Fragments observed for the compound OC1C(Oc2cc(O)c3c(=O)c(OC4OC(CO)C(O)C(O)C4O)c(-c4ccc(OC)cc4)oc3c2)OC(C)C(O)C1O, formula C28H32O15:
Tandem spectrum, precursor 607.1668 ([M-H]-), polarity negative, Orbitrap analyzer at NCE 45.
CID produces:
**Dominant** 298.0464 283.0231
**Intermediate** 299.0540 284.0314
**Minor** 283.0593 255.0281
